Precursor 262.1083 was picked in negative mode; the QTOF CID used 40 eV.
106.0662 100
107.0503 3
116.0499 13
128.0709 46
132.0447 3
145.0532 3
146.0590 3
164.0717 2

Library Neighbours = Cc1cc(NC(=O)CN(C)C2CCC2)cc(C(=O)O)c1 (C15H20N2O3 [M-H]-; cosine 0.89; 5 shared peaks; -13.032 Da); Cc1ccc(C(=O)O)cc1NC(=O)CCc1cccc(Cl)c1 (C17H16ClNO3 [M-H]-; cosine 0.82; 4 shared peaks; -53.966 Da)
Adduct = [M-H]-
Candidate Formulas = C14H17NO4 (-0.7 ppm), C7H14F5N5 (-5.2 ppm), C12H16F3NO2 (+8.6 ppm); 15 CHNOPSFCl formulas within 10 ppm
Formula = C14H17NO4
Smiles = O=C(O)c1ccc(C)c(NC(=O)COCC2CC2)c1
